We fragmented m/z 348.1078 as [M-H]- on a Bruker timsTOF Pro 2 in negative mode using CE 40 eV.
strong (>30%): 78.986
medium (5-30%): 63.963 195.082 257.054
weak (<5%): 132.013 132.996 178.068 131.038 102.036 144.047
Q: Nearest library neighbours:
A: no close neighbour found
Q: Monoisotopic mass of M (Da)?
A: 349.1148
Q: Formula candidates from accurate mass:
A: C18H20FNO3S (+0.8 ppm), C12H26Cl2FN3OS (-2.0 ppm), C10H24FN3O5S2 (+2.7 ppm), C13H21ClFN5OS (+3.3 ppm), C9H21ClFN5O6 (-3.9 ppm); 79 CHNOPSFCl formulas within 10 ppm
Q: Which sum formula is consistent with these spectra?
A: C18H20FNO3S
Q: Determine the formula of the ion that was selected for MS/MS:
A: C18H19FNO3S-
Q: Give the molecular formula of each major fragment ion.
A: 257.054 C11H12FNO3S-, 78.986 CH3O2S-, 63.963 O2S-
Q: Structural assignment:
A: CS(=O)(=O)CCC(=O)NC(Cc1ccccc1)c1ccccc1F
Q: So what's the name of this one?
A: N-[1-(2-fluorophenyl)-2-phenylethyl]-3-methanesulfonylpropanamide
